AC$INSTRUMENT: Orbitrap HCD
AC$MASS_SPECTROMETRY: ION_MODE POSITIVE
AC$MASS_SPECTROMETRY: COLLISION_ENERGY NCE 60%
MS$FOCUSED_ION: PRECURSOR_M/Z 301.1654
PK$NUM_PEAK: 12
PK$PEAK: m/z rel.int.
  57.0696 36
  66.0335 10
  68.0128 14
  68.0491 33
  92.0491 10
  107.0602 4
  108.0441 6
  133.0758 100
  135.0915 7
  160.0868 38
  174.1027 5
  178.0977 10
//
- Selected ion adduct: [M+H]+
- Which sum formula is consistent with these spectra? C16H20N4O2
- So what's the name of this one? N-(3-Tert-butyl-1,2-oxazol-5-yl)-2-cyclopropyl-6-methylpyrimidine-4-carboxamide
- Assigned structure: Cc1cc(C(=O)Nc2cc(C(C)(C)C)no2)nc(C2CC2)n1
